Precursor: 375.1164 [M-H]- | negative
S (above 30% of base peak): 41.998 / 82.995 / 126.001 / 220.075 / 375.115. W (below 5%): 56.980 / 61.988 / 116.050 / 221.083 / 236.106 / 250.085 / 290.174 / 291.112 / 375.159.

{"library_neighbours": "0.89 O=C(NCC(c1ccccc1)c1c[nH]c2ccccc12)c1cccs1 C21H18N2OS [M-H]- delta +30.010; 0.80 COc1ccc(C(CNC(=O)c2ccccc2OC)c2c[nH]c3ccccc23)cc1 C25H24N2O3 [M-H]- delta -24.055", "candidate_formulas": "C9H16F4N8O4 (+1.6 ppm), C22H20N2O2S (-2.3 ppm), C16H25ClN2O4S (+3.5 ppm); 66 CHNOPSFCl formulas within 5 ppm", "formula": "C22H20N2O2S", "diagnostic_ions": "41.998 = cyanate", "rdbe": "14", "smiles": "c1cc(OC)ccc1C(CNC(=O)c1cccs1)c1c[nH]c2ccccc12", "instrument": "Orbitrap ID-X", "collision_energy": "merged NCE 20/30/60"}
